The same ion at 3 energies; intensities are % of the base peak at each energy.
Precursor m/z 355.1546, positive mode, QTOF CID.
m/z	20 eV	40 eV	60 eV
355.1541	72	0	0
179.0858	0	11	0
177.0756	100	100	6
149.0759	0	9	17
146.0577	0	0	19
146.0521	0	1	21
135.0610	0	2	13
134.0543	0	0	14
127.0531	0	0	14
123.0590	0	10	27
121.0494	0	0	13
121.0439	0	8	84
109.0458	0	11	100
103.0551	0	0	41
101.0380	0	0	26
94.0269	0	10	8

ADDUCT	[M+Na]+
FRAGMENTS	149.0759 C10H10F+, 146.0521 C10H7F+, 135.0610 C9H8F+, 134.0543 C9H7F+, 121.0439 C8H6F+, 109.0458 C7H6F+, 101.0380 C8H5+
FORMULA	C17H21FN4O2
NAME	N-({1-[4-(4-fluorophenyl)oxan-4-yl]-1H-1,2,3-triazol-4-yl}methyl)-N-methylacetamide
SMILES	CC(=O)N(C)Cc1cn(C2(c3ccc(F)cc3)CCOCC2)nn1
